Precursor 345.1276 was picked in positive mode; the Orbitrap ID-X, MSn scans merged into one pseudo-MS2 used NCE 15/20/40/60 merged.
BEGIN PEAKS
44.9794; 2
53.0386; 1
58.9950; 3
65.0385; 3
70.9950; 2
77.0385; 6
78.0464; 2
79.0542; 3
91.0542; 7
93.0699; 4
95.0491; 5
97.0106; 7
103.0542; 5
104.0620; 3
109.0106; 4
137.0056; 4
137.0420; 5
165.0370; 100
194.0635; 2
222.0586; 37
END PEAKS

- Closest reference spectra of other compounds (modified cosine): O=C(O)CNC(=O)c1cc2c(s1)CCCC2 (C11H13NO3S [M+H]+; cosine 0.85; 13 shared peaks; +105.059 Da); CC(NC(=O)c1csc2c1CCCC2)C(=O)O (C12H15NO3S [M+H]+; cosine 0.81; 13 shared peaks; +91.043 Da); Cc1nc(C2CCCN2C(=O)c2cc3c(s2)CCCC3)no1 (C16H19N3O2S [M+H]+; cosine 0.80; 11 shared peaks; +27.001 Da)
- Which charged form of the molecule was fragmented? [M+H]+
- what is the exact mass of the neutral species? 344.1195
- Formulas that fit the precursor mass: C14H23ClF2O5 (+0.3 ppm), C18H17F5O (+1.1 ppm), C18H20N2O3S (+2.5 ppm), C16H22F2N2S2 (+3.1 ppm), C9H25N6O2PS2 (-4.3 ppm); 42 CHNOPSFCl formulas within 5 ppm
- Best-fit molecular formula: C18H20N2O3S
- Major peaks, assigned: 222.0586 C11H12NO2S+, 165.0370 C9H9OS+, 97.0106 C5H5S+, 91.0542 C7H7+, 77.0385 C6H5+
- Substructure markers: 77.0385 = phenyl
- What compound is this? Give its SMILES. COc1cccc(NC(=O)CNC(=O)c2cc3c(s2)CCCC3)c1
